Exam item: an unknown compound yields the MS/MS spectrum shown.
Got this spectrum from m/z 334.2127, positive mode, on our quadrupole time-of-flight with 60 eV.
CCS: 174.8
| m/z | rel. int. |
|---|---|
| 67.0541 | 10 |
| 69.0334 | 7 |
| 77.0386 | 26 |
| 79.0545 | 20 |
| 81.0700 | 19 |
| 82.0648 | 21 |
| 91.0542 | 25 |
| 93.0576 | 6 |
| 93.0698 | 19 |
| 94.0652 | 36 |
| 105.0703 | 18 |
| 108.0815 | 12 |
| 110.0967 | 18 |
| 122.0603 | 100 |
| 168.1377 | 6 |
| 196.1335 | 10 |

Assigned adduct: [M+H]+. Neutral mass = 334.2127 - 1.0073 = 333.2054 Da.
Elemental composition C18H27N3O3 (+0.5 ppm, RDBE 7), picked from 16 formulas within 10 ppm.
So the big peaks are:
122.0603 C7H8NO+, loss of C11H20N2O2
94.0652 C6H8N+, loss of C12H20N2O3
91.0542 C7H7+, loss of C11H21N3O3
82.0648 C5H8N+, loss of C13H20N2O3
77.0386 C6H5+, loss of C12H23N3O3
Each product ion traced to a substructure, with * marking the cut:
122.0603 *C(=O)c1[nH]c(C)cc1C
94.0652 *c1[nH]c(C)cc1C
82.0648 *C1CCN(*)CC1
We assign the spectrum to (2R,3R)-2-{[1-(3,5-dimethyl-1H-pyrrole-2-carbonyl)piperidin-4-yl]methyl}oxolane-3-carboxamide, formula C18H27N3O3, SMILES Cc1cc(C)c(C(=O)N2CCC(CC3OCCC3C(N)=O)CC2)[nH]1.
